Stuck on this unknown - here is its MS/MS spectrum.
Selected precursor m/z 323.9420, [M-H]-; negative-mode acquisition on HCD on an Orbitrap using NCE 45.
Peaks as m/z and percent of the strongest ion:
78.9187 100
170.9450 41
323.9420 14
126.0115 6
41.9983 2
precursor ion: C13H8BrClNO2-
fragments: 170.9450 C6H4BrO-, 126.0115 C6H5ClN-, 78.9187 Br-
diagnostic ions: 78.9187 = bromide; 41.9983 = cyanate
formula: C13H9BrClNO2
rdbe: 9
class: Benzene and substituted derivatives / Anilides
groups: amide, phenol, benzene ring, aryl chloride, aryl bromide
smiles: O=C(Nc1ccc(Cl)cc1)c1cc(Br)ccc1O
name: 5-Bromo-4'-chlorosalicylanilide
